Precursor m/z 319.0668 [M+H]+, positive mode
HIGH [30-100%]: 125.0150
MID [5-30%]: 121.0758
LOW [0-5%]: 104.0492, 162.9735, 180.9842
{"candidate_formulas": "C8H17Cl2FN6S (-0.4 ppm), C16H15ClN2OS (+0.5 ppm), C10H16F2O7S (+3.3 ppm); 36 CHNOPSFCl formulas within 5 ppm", "formula": "C16H15ClN2OS", "smiles": "C(SCC(=O)NN=Cc1ccccc1)c1ccc(Cl)cc1", "instrument": "Orbitrap ID-X", "collision_energy": "NCE 30"}
